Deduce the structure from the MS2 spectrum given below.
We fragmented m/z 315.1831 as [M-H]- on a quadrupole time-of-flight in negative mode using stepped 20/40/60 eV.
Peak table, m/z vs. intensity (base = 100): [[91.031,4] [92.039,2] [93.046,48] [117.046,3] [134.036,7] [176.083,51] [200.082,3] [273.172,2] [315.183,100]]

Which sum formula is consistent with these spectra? C17H24N4O2. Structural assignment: C=CCNC(=O)c1ccc(NC2CC(=O)N(C(C)(C)C)C2)nc1. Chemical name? 6-[(1-tert-butyl-5-oxopyrrolidin-3-yl)amino]-N-(prop-2-en-1-yl)pyridine-3-carboxamide.
